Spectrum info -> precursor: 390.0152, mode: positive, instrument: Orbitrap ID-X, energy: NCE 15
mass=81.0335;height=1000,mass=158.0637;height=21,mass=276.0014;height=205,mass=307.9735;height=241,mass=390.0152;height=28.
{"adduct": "[M+H]+", "candidate_formulas": "C16H17Cl2NO2S2 (+0.4 ppm), C14H4F5N3O5 (+2.1 ppm), C13H8N7O4PS (-4.3 ppm); 94 CHNOPSFCl formulas within 5 ppm", "formula": "C16H17Cl2NO2S2", "class": "Benzene and substituted derivatives / Halobenzenes", "smiles": "O=C(CSCc1c(Cl)cccc1Cl)NCCSCc1ccco1"}
